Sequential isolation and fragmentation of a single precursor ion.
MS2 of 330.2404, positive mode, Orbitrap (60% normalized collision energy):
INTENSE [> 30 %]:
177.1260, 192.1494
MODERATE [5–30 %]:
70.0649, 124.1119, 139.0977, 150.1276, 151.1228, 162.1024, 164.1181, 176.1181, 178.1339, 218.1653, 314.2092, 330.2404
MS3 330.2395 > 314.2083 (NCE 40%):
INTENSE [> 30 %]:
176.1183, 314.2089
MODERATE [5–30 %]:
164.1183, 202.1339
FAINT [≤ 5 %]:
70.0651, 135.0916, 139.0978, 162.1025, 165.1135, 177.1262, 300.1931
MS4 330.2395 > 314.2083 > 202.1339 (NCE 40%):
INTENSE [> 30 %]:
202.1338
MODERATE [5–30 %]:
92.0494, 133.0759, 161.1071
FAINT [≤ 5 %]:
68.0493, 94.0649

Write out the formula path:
C17H28N7+ -(CH4)-> C16H24N7+ -(C4H8N4)-> C12H16N3+
{"adduct": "[M+H]+", "formula": "C17H27N7", "smiles": "Cc1nc(N2CCN(CCn3nccn3)CC2)cc(C(C)(C)C)n1"}
